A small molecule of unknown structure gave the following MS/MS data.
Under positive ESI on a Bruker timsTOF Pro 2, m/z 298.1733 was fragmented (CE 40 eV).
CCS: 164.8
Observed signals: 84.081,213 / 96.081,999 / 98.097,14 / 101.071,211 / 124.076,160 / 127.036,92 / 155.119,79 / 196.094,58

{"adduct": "[M+H]+", "formula": "C15H21F2N3O", "smiles": "CNC(=O)CN1CCC(NCc2c(F)cccc2F)CC1"}
